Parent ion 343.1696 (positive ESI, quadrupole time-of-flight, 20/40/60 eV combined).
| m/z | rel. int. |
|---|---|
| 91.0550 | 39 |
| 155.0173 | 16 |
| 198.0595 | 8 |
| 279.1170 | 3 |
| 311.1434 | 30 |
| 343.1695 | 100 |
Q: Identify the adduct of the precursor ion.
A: [M+H]+
Q: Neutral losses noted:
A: CH4O (methanol) to 311.1434
Q: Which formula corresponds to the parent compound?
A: C16H26N2O4S
Q: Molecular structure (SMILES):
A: COCC1CC(OC)CN1Cc1cccc(S(=O)(=O)N(C)C)c1
